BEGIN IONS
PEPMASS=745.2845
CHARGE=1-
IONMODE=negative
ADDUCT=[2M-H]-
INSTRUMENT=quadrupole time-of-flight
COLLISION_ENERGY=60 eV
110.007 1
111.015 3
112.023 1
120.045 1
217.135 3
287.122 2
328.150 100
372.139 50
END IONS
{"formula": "C19H23N3O3S", "fragments": "328.150 C18H22N3OS-", "rdbe": "10", "name": "3-[3-({methyl[(4-methyl-1,3-thiazol-5-yl)methyl]amino}methyl)pyrrolidine-1-carbonyl]benzoic acid", "smiles": "Cc1ncsc1CN(C)CC1CCN(C(=O)c2cccc(C(=O)O)c2)C1"}
